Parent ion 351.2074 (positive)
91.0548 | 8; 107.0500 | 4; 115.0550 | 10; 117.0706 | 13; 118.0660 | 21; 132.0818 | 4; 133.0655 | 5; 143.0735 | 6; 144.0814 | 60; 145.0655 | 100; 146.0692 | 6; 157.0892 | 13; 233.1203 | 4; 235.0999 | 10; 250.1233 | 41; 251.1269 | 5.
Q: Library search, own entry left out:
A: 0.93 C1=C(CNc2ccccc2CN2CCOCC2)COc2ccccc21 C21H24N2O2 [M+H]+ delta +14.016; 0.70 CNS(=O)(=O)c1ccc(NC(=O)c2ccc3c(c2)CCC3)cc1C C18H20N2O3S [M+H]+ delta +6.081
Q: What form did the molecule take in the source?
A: [M+H]+
Q: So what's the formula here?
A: C22H26N2O2
Q: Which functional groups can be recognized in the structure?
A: alcohol; tertiary amine; aniline nitrogen; benzene ring; piperidine
Q: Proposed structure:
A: OC1CCN(Cc2ccccc2NCC2=Cc3ccccc3OC2)CC1
Q: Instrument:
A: Bruker timsTOF Pro 2
Q: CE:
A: 40 eV
Q: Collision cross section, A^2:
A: 181.0
